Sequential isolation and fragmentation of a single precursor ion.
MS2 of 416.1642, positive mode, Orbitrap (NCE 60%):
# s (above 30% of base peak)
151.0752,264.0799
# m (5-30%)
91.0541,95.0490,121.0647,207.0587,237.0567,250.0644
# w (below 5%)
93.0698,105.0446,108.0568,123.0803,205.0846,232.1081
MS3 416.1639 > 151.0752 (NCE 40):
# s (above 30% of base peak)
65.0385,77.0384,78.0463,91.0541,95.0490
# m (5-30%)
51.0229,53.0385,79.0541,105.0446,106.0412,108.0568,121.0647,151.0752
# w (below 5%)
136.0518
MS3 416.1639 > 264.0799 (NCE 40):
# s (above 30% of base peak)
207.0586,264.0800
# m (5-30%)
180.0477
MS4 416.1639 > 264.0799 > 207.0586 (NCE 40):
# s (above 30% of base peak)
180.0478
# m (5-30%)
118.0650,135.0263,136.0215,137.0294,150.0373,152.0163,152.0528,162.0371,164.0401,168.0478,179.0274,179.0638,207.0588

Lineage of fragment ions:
C21H26N3O4S+ -(C12H15N3O2S)-> C9H11O2+
C21H26N3O4S+ -(C9H12O2)-> C12H14N3O2S+ -(C2H3NO)-> C10H11N2OS+
By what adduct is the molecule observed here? [M+H]+. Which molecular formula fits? C21H25N3O4S. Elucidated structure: CCCc1cnc2c(c1SCc1cc(OC)cc(OC)c1)c(=O)n(C)c(=O)n2C.
